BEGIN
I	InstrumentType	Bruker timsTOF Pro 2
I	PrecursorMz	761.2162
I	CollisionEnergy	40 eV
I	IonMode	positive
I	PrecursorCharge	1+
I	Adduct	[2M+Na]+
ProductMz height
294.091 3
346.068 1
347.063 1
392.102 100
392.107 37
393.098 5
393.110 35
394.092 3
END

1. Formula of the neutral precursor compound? C19H19N3O3S
2. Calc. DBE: 12
3. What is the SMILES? C=CCn1c(SCc2cc(=O)oc3c(C)c(O)ccc23)nnc1C1CC1
